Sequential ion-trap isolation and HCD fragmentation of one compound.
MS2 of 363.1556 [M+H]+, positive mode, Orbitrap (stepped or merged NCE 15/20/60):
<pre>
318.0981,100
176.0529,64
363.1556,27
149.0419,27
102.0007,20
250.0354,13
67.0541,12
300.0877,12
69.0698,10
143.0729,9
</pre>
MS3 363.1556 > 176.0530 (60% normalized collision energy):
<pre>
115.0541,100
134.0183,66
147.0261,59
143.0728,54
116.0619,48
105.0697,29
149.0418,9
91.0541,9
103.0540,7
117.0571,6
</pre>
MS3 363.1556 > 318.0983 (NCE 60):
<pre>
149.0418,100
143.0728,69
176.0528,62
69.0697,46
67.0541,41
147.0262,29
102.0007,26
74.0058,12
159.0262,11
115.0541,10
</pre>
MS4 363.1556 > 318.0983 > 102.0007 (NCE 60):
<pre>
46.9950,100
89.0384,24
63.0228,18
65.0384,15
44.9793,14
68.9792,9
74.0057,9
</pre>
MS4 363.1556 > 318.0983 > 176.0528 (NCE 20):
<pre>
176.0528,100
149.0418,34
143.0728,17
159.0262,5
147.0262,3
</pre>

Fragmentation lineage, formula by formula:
C19H27N2OS2+ -(C9H17NOS)-> C10H10NS+
C19H27N2OS2+ -(C2H7N)-> C17H20NOS2+ -(C14H16S)-> C3H4NOS+
C19H27N2OS2+ -(C2H7N)-> C17H20NOS2+ -(C7H10OS)-> C10H10NS+
{"formula": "C19H26N2OS2", "smiles": "CN(C)C(CNC(=O)CSC1CCCC1)c1csc2ccccc12"}
